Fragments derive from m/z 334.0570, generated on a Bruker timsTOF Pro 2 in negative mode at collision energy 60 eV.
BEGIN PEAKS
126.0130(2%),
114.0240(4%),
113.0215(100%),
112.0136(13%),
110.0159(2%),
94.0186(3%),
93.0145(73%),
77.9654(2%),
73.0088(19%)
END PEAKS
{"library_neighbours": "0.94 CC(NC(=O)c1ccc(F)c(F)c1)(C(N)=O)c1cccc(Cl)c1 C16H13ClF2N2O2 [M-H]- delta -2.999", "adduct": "[M-H]-", "formula": "C13H15F2NO5S", "fragments": "113.0215 C6H3F2-; 112.0136 C6H2F2-; 93.0145 C6H2F-; 73.0088 C6H-", "smiles": "COCC1(C(=O)O)CCCN1S(=O)(=O)c1cccc(F)c1F"}
